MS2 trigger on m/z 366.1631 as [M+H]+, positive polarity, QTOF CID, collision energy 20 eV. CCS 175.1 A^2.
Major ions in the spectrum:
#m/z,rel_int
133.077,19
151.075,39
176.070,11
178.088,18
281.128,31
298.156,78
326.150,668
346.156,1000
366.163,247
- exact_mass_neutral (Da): 365.1551
- Suggest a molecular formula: C18H21F2N3O3
- Key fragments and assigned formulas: 346.156 C18H21FN3O3+; 326.150 C18H20N3O3+; 151.075 C9H11O2+
- Notes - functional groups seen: amide, methoxy, benzene ring, pyrazole
- Compound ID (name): N-{2-[3-(difluoromethoxy)-4-methoxyphenyl]ethyl}-4,5,6,7-tetrahydro-1H-indazole-4-carboxamide
- Structure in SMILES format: COc1ccc(CCNC(=O)C2CCCc3[nH]ncc32)cc1OC(F)F
